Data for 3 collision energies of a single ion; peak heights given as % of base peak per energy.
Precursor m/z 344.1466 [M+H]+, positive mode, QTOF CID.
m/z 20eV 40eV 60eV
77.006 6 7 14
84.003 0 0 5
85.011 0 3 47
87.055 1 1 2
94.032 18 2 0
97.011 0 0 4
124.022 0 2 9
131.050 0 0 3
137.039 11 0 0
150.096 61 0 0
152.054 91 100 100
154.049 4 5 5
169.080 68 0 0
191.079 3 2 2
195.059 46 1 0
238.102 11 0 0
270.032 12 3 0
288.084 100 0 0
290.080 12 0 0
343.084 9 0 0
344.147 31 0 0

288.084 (C11H18N3O2S2+) rules the low-energy spectrum, and 152.054 (C8H10NS+) rules the high-energy one.
FRAGMENTS: 288.084 C11H18N3O2S2+, 238.102 C11H16N3OS+, 195.059 C9H11N2OS+, 169.080 C8H13N2S+, 152.054 C8H10NS+, 150.096 C6H16NOS+, 94.032 C2H8NOS+, 85.011 C4H5S+
FORMULA: C15H25N3O2S2
SMILES: CC(NC(=O)NCCS(=O)C(C)(C)C)c1csc(C2CC2)n1
